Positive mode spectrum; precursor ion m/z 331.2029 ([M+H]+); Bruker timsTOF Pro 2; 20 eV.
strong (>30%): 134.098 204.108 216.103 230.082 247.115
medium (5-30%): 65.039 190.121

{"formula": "C19H26N2O3", "rdbe": "8", "groups": "methoxy, urea, benzene ring", "smiles": "COCC(NC(=O)N1Cc2ccc(OC)cc2C2(CC2)C1)C1CC1"}
